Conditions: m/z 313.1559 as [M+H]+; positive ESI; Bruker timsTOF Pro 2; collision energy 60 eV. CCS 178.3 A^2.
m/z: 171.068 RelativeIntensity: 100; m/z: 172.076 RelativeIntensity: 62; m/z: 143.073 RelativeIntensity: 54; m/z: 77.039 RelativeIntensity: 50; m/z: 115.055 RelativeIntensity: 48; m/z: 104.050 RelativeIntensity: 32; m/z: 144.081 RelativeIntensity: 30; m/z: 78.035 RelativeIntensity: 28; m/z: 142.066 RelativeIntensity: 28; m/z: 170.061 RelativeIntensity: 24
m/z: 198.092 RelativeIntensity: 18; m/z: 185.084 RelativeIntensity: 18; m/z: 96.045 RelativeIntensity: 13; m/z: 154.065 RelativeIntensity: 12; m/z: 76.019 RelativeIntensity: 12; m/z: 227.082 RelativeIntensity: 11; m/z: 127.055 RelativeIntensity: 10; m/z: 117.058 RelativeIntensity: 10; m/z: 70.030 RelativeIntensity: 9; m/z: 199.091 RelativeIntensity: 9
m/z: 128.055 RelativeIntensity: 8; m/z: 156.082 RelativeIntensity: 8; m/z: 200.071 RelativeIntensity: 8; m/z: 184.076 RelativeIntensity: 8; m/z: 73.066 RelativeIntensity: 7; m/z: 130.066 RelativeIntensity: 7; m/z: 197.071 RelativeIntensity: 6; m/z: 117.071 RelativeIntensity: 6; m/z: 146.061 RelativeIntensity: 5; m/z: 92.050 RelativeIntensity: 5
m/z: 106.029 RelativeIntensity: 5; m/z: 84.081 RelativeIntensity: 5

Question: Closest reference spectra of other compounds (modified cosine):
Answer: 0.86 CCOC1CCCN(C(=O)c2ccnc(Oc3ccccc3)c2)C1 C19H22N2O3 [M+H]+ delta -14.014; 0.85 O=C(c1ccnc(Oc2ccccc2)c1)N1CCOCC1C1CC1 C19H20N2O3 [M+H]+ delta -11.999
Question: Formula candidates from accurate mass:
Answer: C12H26Cl2N4O (+0.8 ppm), C11H20N8OS (+1.7 ppm), C18H20N2O3 (+3.9 ppm), C13H26F2N2S2 (-6.2 ppm), C15H21F5O (-8.4 ppm); 37 CHNOPSFCl formulas within 10 ppm
Question: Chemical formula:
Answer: C18H20N2O3
Question: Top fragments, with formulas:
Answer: 172.076 C11H10NO+, 171.068 C11H9NO+, 143.073 C10H9N+
Question: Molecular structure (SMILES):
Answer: O1CCN(C(=O)c2ccnc(Oc3ccccc3)c2)CC1(C)C
